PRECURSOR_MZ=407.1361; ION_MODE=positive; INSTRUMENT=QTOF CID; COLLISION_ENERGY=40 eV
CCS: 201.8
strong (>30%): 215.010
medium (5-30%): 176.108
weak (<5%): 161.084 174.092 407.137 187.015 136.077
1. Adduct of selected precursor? [M+H]+
2. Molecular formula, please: C19H20F2N4O2S
3. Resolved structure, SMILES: COc1cccc(N2CCC(NC(=O)c3cc4c(C(F)F)nn(C)c4s3)C2)c1
